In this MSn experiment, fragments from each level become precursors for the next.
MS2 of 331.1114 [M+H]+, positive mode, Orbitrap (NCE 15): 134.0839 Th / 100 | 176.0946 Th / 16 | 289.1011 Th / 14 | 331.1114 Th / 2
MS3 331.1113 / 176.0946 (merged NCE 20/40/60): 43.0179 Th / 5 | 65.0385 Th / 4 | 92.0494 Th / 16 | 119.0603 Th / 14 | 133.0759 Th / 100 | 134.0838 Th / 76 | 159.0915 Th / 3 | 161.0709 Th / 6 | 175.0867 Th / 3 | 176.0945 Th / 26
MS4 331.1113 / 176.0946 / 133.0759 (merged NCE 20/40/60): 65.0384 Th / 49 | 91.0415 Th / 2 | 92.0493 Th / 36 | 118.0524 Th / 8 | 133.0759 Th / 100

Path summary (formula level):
C17H19N2O3S+, minus C7H7O2S gives C10H12N2O+, minus C2H3O gives C8H9N2+
Q: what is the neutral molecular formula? C17H18N2O3S
Annotated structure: CC(=O)N1CCN(S(=O)(=O)c2ccc(C)cc2)c2ccccc21
